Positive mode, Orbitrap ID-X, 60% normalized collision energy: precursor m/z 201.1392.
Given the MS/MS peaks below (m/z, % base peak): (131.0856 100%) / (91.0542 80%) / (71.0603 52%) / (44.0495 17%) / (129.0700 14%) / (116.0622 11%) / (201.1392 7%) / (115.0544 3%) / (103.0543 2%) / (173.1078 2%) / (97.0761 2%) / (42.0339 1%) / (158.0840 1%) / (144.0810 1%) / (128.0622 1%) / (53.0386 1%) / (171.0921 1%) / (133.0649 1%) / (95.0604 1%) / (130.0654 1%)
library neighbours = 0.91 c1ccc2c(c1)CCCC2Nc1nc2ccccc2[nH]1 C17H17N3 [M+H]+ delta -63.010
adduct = [M+H]+
neutral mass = 200.1313
formula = C13H16N2
fragments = 131.0856 C10H11+, 129.0700 C10H9+, 116.0622 C9H8+, 115.0544 C9H7+, 91.0542 C7H7+, 71.0603 C3H7N2+, 44.0495 C2H6N+
diagnostic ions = 91.0542 = benzyl/tropylium
class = Benzenoids / Tetralins
name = Lopac-T-4264
smiles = c1ccc2c(c1)CCCC2C1=NCCN1
